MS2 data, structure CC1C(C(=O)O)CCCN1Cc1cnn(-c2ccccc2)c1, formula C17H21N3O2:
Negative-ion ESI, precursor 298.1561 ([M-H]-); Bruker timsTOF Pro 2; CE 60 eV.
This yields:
92.051	100	C6H6N-
116.051	39
143.061	16	C9H7N2-
77.040	4	C6H5-
118.054	3	C7H6N2-
141.044	2
Collision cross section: 176.0
